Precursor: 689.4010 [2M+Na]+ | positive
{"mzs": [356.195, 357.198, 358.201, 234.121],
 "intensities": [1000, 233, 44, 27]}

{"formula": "C18H27N3O3", "precursor_ion": "C36H54N6NaO6+", "smiles": "Cc1cc(C(C)NC(=O)N2CCCN(C(=O)C3CC3)CC2)c(C)o1", "instrument": "Bruker timsTOF Pro 2", "collision_energy": "stepped 20/40/60 eV", "ccs": "258.6"}
